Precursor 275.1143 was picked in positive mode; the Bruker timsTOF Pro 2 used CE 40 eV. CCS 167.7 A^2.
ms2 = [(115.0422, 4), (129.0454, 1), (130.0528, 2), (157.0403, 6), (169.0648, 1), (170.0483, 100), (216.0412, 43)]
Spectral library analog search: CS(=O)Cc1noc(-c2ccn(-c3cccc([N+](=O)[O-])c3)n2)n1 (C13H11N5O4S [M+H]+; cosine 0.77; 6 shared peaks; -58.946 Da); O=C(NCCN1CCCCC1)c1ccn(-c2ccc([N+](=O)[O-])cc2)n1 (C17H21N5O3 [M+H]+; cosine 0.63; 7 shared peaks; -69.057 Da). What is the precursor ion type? [M+H]+. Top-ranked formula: C13H14N4O3. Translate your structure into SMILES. CC(C)NC(=O)c1ccn(-c2ccc([N+](=O)[O-])cc2)n1.
